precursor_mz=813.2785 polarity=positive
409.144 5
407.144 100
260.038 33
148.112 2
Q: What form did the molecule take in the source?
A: [2M+H]+
Q: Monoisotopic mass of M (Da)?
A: 406.1351
Q: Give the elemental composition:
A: C23H22N2O3S
Q: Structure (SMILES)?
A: C(=O)(c1ccc(NS(=O)(=O)c2ccccc2)cc1)N1CCCC1c1ccccc1
Q: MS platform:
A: Bruker timsTOF Pro 2
Q: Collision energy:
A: stepped 20/40/60 eV
Q: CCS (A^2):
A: 277.1
